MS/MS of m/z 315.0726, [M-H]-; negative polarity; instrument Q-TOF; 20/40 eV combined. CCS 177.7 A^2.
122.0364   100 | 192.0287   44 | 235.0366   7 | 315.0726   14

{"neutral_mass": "316.0794", "formula": "C15H13FN4OS", "fragments": "235.0366 C11H8FN2OS-; 192.0287 C10H7FNS-; 122.0364 C5H4N3O-", "smiles": "O=C(NCc1cc[nH]n1)c1cnc(Cc2ccc(F)cc2)s1"}
